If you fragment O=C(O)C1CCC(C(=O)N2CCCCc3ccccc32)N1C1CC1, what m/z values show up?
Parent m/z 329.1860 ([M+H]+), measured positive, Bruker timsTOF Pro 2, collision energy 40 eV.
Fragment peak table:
Big peaks (30-100%): 108.081 [C7H10N+]; 154.087 [C8H12NO2+]. Mid-size peaks (5-30%): 68.050 [C4H6N+]; 80.050 [C5H6N+]; 110.097 [C7H12N+]; 126.092 [C7H12NO+]; 148.112 [C10H14N+]; 176.107 [C11H14NO+]; 283.181 [C18H23N2O+]. Small peaks (0-5%): 81.070 [C6H9+]; 93.058 [C6H7N+]; 96.081 [C6H10N+]; 106.065 [C7H8N+]; 132.045 [C8H6NO+]; 134.060 [C8H8NO+]; 200.107 [C13H14NO+].
